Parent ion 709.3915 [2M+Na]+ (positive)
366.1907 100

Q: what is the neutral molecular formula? C18H25N5O2. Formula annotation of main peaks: 366.1907 C18H25N5NaO2+. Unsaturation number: 9. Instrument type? Bruker timsTOF Pro 2. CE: 40 eV. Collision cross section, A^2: 259.7.
